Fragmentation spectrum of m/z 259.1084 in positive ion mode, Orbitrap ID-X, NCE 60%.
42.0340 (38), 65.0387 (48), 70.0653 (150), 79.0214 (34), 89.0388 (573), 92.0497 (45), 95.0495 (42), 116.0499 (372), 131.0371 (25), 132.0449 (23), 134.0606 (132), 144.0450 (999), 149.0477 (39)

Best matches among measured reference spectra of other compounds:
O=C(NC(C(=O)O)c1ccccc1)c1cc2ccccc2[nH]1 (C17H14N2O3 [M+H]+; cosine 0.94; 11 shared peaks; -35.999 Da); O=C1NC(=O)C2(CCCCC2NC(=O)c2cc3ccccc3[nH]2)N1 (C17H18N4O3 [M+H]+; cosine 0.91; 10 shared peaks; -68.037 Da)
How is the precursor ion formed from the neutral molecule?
[M+H]+
What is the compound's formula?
C14H14N2O3
Elucidated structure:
O=C(NC1(C(=O)O)CCC1)c1cc2ccccc2[nH]1
Compound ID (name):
1-(1H-indole-2-amido)cyclobutane-1-carboxylic acid
